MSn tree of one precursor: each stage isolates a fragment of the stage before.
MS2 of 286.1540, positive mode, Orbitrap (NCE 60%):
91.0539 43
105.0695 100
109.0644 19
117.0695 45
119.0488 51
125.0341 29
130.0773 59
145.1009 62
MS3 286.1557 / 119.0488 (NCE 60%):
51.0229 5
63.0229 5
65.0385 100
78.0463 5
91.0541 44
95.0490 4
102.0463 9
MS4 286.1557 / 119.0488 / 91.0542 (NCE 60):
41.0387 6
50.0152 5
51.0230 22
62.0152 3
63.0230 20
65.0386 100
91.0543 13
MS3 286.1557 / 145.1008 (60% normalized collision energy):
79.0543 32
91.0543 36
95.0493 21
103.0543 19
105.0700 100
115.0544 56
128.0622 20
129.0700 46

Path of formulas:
C16H20N3O2+, minus C5H7N3O2 gives C11H13+
Q: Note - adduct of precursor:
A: [M+H]+
Q: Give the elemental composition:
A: C16H19N3O2
Q: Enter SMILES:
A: c1c(NC(=O)N2CCC(c3ccccc3C)C2)noc1C
